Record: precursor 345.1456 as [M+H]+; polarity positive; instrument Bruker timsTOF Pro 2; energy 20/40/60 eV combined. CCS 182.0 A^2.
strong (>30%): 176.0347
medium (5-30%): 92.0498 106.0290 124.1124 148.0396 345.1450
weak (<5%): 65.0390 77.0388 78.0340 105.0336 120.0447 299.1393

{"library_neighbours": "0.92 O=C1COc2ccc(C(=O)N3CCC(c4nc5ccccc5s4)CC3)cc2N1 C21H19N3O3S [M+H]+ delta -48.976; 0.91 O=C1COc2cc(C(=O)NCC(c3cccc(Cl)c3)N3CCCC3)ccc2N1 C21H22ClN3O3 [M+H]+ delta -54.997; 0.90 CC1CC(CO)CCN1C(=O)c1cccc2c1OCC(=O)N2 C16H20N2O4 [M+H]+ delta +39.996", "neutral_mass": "344.1372", "candidate_formulas": "C19H16N6O (-0.7 ppm), C14H27F2O3PS (-1.0 ppm), C11H18ClFN10 (-1.5 ppm), C18H20N2O5 (+3.2 ppm); 67 CHNOPSFCl formulas within 10 ppm", "formula": "C18H20N2O5", "groups": "carboxylic acid, amide, lactam, benzene ring, pyrrolidine", "smiles": "O=C1COc2cc(C(=O)N3C(C(=O)O)CC4CCCCC43)ccc2N1"}
